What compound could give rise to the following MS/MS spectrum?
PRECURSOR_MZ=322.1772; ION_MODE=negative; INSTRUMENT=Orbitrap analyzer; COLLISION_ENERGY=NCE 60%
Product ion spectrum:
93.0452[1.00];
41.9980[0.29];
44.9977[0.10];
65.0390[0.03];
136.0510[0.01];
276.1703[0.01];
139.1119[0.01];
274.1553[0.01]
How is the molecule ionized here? [M+HCOO]-. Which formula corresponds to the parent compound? C15H23N3O2. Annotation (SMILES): Cc1nnccc1C(=O)NC1(CO)CCCCCCC1.
